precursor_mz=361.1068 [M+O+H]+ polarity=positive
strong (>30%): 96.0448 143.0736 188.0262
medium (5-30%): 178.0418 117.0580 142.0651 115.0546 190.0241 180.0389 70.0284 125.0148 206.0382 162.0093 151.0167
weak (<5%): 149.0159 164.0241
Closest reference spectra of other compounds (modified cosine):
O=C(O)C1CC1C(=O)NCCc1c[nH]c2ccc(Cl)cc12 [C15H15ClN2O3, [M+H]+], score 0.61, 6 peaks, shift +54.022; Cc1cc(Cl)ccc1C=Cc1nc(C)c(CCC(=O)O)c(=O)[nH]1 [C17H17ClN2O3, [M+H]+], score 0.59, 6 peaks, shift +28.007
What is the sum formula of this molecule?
C17H17ClN4O2
Formula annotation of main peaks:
188.0262 C11H7ClN+, 143.0736 C10H9N+, 96.0448 C5H6NO+
Sum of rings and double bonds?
11
Substructure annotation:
urea; benzene ring; indole; aryl chloride
Name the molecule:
9-chloro-N-[1-(1,2-oxazol-3-yl)ethyl]-1H,2H,3H,4H-pyrazino[1,2-a]indole-2-carboxamide
Output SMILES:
CC(NC(=O)N1CCn2c(cc3c(Cl)cccc32)C1)c1ccon1
MS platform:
Bruker timsTOF Pro 2
Collision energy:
60 eV
Collision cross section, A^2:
180.9
